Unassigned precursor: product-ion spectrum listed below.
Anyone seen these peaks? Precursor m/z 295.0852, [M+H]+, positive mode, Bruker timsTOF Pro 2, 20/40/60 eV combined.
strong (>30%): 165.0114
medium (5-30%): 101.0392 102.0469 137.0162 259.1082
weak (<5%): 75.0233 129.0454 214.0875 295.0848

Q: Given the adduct [M+H]+, what is the neutral mass? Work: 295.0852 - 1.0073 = 294.0779 Da.
10 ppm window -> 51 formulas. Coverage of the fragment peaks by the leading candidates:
C12H14N4O3S -2.5 ppm, 93%
C14H15ClN2O3 +2.7 ppm, 100%
C13H15N2O4P +3.3 ppm, 93%
C7H12ClFN8O2 +8.0 ppm, 100%
Candidate C14H15ClN2O3 preferred (+2.7 ppm, RDBE 8); candidates such as C7H12ClFN8O2 achieve the same coverage only with more heteroatom kinds.
Working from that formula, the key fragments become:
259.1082 C14H15N2O3+, loss of hydrogen chloride (ClH)
165.0114 C9H6ClO+, loss of C5H10N2O2
137.0162 C8H6Cl+, loss of C6H10N2O3
102.0469 C8H6+, loss of C6H10ClN2O3
101.0392 C8H5+, loss of C6H11ClN2O3
Identity: (2S,4R)-1-[(2-chloro-1-benzofuran-3-yl)methyl]-4-hydroxypyrrolidine-2-carboxamide, C14H15ClN2O3, structure NC(=O)C1CC(O)CN1Cc1c(Cl)oc2ccccc12.
Isomers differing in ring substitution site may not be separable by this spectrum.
